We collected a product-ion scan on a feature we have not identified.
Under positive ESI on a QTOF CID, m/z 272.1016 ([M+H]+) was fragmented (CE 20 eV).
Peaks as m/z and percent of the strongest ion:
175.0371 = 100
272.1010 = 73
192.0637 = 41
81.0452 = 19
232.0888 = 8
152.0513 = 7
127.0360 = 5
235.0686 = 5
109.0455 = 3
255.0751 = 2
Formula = C12H12F3N3O
Groups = secondary amine, benzene ring, pyrazole, aryl fluoride
Smiles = Fc1cccc(OC(F)F)c1CNCc1cc[nH]n1
